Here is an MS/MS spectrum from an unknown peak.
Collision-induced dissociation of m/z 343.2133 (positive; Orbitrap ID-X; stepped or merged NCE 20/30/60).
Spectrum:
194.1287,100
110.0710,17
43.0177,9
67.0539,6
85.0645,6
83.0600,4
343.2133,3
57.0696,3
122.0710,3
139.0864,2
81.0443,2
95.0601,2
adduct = [M+H]+
precursor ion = C19H27N4O2+
diagnostic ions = 57.0696 = butyl cation
formula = C19H26N4O2
rdbe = 9
smiles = Cc1ccc(NC(=O)C(C)Nc2cnn(CC3CCCO3)c2)cc1C
